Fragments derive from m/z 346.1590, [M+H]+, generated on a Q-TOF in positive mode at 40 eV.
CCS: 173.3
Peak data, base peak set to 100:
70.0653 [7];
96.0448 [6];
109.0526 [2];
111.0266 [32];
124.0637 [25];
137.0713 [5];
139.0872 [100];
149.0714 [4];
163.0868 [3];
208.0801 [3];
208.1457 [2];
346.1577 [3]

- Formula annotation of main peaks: 139.0872 C7H11N2O+, 124.0637 C6H8N2O+, 111.0266 C6H7S+
- Structurally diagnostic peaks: 70.0653 = pyrrolinium (proline/pyrrolidine immonium)
- What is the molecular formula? C18H23N3O2S
- Unsaturation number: 9
- Can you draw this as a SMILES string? CC(C(=O)N1CCC(Oc2cccnc2N(C)C)C1)c1cccs1
